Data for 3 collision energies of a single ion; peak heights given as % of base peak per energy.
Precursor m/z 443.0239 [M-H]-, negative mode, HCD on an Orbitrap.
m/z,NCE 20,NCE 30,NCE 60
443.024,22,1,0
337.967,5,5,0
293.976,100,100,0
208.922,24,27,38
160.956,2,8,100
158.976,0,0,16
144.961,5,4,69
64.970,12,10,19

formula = C18H18Cl2N2O5S
smiles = COc1ccc(NC(=O)c2cc(S(=O)(=O)N3CCOCC3)c(Cl)cc2Cl)cc1
